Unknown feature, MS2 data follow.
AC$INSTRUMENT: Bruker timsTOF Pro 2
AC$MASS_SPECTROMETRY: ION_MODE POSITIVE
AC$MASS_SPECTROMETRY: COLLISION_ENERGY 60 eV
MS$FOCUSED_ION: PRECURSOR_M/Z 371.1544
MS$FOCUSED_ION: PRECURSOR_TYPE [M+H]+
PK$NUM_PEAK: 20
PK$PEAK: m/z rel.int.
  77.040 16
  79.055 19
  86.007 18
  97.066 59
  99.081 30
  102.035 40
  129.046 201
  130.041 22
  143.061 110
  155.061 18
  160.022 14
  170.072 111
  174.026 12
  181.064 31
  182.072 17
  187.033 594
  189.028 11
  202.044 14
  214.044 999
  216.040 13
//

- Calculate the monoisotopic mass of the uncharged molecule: 370.1463
- Which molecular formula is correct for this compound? C19H22N4O2S
- Index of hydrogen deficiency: 11
- Give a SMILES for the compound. CN(CC1CCOCC1)C(=O)Cn1c(-c2cscn2)nc2ccccc21
